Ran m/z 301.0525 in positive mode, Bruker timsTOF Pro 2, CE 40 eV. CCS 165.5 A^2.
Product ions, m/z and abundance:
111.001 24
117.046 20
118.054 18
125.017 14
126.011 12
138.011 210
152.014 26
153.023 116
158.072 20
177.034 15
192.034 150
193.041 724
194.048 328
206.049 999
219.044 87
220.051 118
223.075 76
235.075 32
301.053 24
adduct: [M+H]+
precursor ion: C11H14ClN4O2S+
formula: C11H13ClN4O2S
rdbe: 7
name: N-{2-[3-(4-chlorophenyl)-1H-1,2,4-triazol-5-yl]ethyl}methanesulfonamide
smiles: CS(=O)(=O)NCCc1nc(-c2ccc(Cl)cc2)n[nH]1
